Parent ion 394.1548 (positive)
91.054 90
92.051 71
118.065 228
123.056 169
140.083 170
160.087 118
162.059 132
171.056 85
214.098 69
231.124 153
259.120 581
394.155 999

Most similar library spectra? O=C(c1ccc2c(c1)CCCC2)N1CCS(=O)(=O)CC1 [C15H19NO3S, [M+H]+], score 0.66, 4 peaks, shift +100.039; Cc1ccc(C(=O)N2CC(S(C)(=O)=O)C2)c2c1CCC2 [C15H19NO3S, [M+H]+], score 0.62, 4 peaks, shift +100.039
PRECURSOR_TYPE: [M+H]+
What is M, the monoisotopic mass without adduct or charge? 393.1471
Possible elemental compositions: C17H23N5O4S (+1.1 ppm), C17H21ClFN7O (-1.2 ppm), C18H24F4NO2P (-1.4 ppm), C16H28Cl2F3NO2 (+6.6 ppm), C17H24ClN7S (-6.9 ppm); 118 CHNOPSFCl formulas within 10 ppm
Based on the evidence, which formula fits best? C17H23N5O4S
2D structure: CC1N=C(C(=O)NCCN2CCS(=O)(=O)CC2)NN(c2ccccc2)C1=O
MS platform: Bruker timsTOF Pro 2
Which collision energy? 20/40/60 eV combined
CCS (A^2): 204.4
